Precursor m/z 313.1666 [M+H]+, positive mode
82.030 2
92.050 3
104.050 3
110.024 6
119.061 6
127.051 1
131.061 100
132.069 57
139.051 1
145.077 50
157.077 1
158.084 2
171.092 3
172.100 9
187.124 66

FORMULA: C17H20N4O2
PRECURSOR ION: C17H21N4O2+
FRAGMENTS: 187.124 C12H15N2+; 132.069 C8H8N2+; 131.061 C8H7N2+
RDBE: 10
SMILES: c1cccc2[nH]c(C(CC(C)C)NC(=O)c3cc(C)no3)nc12
INSTRUMENT: Bruker timsTOF Pro 2
COLLISION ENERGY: 40 eV
CCS: 181.4
